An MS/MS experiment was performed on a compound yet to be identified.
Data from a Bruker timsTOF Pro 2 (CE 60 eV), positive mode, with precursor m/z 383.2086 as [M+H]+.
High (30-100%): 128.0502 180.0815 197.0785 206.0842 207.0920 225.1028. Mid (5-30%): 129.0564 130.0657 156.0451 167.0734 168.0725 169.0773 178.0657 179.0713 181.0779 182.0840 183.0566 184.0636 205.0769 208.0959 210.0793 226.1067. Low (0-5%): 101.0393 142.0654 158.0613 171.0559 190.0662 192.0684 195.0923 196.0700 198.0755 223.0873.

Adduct [M+H]+ -> M = 383.2086 - 1.0073 = 382.2013 Da
Mass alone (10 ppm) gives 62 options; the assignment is C21H26N4O3, error +2.2 ppm, RDBE 11.
Can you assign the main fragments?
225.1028 C14H13N2O+, loss of C7H14N2O2
207.0920 C14H11N2+, loss of C7H16N2O3
206.0842 C14H10N2+, loss of C7H17N2O3
180.0815 C13H10N+, loss of C8H17N3O3
128.0502 C9H6N+, loss of C12H21N3O3
Pieces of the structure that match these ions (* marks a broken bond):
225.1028 *C(=O)c1cc2ccccc2nc1N1CCCC1
128.0502 *c1cc2ccccc2nc1*
Pretty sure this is COC(=O)N1CCCC(NC(=O)c2cc3ccccc3nc2N2CCCC2)C1 - formula checks out as C21H26N4O3.
